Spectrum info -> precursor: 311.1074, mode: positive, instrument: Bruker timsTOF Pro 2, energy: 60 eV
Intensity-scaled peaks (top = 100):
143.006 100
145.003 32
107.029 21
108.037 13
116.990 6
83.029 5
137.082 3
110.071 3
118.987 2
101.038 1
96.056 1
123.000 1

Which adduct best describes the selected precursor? [M+H]+. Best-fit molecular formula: C14H16ClFN4O. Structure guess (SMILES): Cc1n[nH]c(C2CN(Cc3cc(F)ccc3Cl)CCO2)n1.
